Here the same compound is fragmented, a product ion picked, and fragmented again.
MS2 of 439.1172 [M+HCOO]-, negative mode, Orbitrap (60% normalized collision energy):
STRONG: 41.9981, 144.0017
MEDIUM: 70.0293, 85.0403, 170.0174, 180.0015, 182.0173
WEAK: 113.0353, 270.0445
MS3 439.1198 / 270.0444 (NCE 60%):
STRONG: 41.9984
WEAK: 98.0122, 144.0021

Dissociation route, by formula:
C19H21ClFN4O5-, minus C5H12FNO4 gives C14H9ClN3O-
FORMULA	C18H20ClFN4O3
SMILES	O=C(NC1CC(=O)N(C2CC2)C1)NC1CCN(c2ccc(F)c(Cl)c2)C1=O
